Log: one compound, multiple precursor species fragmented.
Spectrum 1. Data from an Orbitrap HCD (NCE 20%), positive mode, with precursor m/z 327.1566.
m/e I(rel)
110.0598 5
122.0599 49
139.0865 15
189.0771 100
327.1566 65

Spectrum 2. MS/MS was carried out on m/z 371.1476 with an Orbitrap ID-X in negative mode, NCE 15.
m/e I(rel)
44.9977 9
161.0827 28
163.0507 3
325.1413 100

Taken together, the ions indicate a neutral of 326.1493 from 327.1566 as [M+H]+; 326.1494 from 371.1476 as [M+HCOO]-.
FORMULA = C16H18N6O2
FRAGMENTS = from the [M+HCOO]- precursor, 325.1413 C16H17N6O2-; 161.0827 C8H9N4-
SMILES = COc1ncccc1CNC(=O)Nc1cnc2c(c1)c(C)nn2C
